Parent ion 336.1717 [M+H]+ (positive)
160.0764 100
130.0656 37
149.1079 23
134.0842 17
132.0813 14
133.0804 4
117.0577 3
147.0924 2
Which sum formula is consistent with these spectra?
C20H21N3O2
Diagnostic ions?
130.0656 = indolylmethyl (quinolinium)
SMILES:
COc1cccc2[nH]cc(CC(=O)N3CCN(C)c4ccccc43)c12
Which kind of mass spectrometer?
Bruker timsTOF Pro 2
Collision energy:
40 eV
CCS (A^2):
176.8
